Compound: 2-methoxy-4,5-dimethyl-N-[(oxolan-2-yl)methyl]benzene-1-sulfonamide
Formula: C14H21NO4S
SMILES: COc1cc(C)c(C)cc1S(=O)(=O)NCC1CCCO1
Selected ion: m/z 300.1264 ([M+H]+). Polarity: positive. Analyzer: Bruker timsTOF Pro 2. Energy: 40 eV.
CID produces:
dominant (> 30 %) | 105.0702 [C8H9+]
intermediate (5–30 %) | 77.0387 [C6H5+] 79.0544 84.0810 [C5H10N+] 91.0544 [C7H7+] 103.0544 [C8H7+] 107.0858 [C8H11+] 120.0574 [C8H8O+] 123.0809 [C8H11O+] 151.0756
minor (≤ 5 %) | 115.0545 [C9H7+] 135.0810 [C9H11O+]
CCS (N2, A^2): 167.2
